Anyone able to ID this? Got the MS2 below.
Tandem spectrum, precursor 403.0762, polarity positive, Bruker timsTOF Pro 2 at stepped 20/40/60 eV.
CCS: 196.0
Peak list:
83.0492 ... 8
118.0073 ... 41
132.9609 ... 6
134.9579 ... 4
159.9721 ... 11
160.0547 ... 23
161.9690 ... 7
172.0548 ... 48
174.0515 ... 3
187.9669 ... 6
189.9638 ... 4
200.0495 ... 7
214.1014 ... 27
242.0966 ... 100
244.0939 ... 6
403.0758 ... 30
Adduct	[M+H]+
Neutral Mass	402.0684
Formula	C16H20Cl2N4O2S
Smiles	CCCn1c(O)nnc1SC(C(=O)Nc1cc(Cl)ccc1Cl)C(C)C
